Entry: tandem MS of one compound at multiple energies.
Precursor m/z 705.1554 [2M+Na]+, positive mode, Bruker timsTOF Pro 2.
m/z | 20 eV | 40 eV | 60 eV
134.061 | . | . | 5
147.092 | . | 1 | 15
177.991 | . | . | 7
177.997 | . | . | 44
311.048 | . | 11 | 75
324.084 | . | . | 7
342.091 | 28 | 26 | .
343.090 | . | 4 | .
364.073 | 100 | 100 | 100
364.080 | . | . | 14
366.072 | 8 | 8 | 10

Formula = C17H15N3O3S
Smiles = CNC(=O)c1ccc(C)c(NC(=O)c2csc(-c3ccoc3)n2)c1
